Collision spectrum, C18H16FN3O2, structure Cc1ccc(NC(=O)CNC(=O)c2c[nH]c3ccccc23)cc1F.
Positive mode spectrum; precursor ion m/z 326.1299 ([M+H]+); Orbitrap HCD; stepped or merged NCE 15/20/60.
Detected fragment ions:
M/Z  Relative %
116.049  7
144.044  100
173.071  2
201.066  53
